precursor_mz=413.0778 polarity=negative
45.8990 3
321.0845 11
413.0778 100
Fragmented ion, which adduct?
[M-H]-
Enter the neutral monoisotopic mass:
414.0861
Anyone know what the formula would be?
C18H17F3N2O4S
Which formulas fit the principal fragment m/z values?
321.0845 C16H12F3N2O2-
Molecular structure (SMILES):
COc1ccc(N2CCCS2(=O)=O)cc1NC(=O)c1cccc(C(F)(F)F)c1
Instrument:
Orbitrap ID-X
Collision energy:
NCE 20
